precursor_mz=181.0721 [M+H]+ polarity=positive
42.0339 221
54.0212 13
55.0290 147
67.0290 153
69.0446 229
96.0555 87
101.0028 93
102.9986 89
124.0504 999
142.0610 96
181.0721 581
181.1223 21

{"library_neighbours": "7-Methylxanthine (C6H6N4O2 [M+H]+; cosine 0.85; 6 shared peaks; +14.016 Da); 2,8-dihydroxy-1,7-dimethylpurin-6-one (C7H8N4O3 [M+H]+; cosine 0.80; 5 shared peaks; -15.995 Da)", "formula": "C7H8N4O2", "class": "Organoheterocyclic compounds > Imidazopyrimidines > Purines and purine derivatives", "np_class": "Alkaloids > Pseudoalkaloids", "smiles": "[nH]1c(=O)n(C)c(=O)c2c1ncn2C", "name": "paraxanthine", "instrument": "Orbitrap ID-X, MSn scans merged into one pseudo-MS2", "collision_energy": "merged NCE 20/40/45/60"}
